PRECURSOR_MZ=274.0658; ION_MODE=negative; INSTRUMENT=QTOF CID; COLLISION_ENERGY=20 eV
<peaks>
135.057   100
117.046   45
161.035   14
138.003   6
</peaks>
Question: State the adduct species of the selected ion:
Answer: [M-H]-
Question: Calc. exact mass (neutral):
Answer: 275.0728
Question: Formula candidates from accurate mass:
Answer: C13H13N3O2S (+0.8 ppm), C13H10F5N (-1.0 ppm), C9H16ClF2NO4 (-1.9 ppm), C10H14FN3O3S (-3.3 ppm), C8H8F3N7O (-4.2 ppm); 35 CHNOPSFCl formulas within 10 ppm
Question: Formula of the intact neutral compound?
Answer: C13H13N3O2S
Question: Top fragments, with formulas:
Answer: 161.035 C8H5N2O2-, 138.003 C6H4NOS-, 135.057 C7H7N2O-, 117.046 C7H5N2-
Question: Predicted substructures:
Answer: amide; benzene ring; thiazole
Question: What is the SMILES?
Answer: Cc1nc(CC(=O)Nc2ccccc2C(N)=O)cs1
